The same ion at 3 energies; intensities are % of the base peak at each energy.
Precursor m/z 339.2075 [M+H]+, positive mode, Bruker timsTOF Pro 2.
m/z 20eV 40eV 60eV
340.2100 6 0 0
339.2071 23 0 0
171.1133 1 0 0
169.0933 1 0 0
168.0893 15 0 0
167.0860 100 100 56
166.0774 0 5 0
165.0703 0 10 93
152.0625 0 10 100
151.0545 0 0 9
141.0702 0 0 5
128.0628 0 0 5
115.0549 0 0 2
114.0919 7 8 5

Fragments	167.0860 C13H11+; 165.0703 C13H9+
Formula	C21H26N2O2
Smiles	CN(C(=O)CN1CCC(O)CC1)C(c1ccccc1)c1ccccc1
